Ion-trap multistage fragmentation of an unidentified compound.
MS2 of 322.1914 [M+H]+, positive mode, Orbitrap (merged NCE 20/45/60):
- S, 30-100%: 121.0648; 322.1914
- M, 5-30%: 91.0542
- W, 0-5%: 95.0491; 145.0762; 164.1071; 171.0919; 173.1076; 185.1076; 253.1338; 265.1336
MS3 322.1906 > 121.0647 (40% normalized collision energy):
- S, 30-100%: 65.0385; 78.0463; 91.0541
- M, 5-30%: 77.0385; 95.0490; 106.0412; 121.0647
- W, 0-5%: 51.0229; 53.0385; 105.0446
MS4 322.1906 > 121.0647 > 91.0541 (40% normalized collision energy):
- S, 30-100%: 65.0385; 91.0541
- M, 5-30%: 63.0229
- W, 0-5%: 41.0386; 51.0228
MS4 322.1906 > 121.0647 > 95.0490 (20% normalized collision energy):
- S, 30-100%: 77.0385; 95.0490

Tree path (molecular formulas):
C20H24N3O+ -(C12H15N3)-> C8H9O+ -(CH2O)-> C7H7+
C20H24N3O+ -(C12H15N3)-> C8H9O+ -(C2H2)-> C6H7O+
{"formula": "C20H23N3O", "smiles": "N1(Cc2ccc(OC)cc2)CCCC(c2nc3ccccc3[nH]2)C1"}
